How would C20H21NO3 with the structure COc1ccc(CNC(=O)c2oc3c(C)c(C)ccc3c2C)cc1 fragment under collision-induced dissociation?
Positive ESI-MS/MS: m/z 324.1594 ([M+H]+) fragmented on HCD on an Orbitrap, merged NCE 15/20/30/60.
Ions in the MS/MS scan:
TALL (>30%): [121.064 [C8H9O+] 187.075 [C12H11O2+]]
MEDIUM (5-30%): [91.054 [C7H7+] 135.044 [C8H7O2+] 216.102 [C13H14NO2+] 324.160 [C20H22NO3+]]
SHORT (<5%): [95.049 [C6H7O+] 131.085 [C10H11+]]
